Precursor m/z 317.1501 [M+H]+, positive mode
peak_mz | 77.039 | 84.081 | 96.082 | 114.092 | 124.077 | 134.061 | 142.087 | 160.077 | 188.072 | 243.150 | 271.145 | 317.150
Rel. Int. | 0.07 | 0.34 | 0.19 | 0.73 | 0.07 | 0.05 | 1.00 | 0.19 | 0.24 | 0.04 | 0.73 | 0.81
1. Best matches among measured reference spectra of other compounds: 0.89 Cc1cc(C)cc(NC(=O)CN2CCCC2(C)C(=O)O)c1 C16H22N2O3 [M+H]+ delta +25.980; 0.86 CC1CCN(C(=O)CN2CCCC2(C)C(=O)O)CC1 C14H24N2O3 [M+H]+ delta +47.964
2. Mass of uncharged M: 316.1423
3. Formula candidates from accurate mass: C10H20N8O2S (-0.5 ppm), C11H26Cl2N4O2 (-1.4 ppm), C17H20N2O4 (+1.6 ppm), C13H27F2O2PS (-2.9 ppm), C16H25ClO4 (-4.2 ppm); 46 CHNOPSFCl formulas within 10 ppm
4. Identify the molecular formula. C17H20N2O4
5. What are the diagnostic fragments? 77.039 = phenyl
6. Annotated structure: COc1ccc(-c2cc(CN3CCCC3(C)C(=O)O)on2)cc1
7. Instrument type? Bruker timsTOF Pro 2
8. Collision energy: stepped 20/40/60 eV
9. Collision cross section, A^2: 181.5
